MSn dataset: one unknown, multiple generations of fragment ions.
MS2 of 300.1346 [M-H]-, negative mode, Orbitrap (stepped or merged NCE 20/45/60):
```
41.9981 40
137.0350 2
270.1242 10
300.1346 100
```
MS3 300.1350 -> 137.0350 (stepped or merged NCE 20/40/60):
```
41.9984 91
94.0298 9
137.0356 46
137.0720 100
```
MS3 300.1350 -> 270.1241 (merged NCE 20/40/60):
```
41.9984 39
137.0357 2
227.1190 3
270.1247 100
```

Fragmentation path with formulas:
C16H18N3O3- -(C10H13NO)-> C6H5N2O2-
C16H18N3O3- -(CH2O)-> C15H16N3O2-
Which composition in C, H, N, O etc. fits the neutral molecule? C16H19N3O3
Proposed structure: O=c1cc(C2CCN(CC(O)c3ccccc3)C2)[nH]c(=O)[nH]1
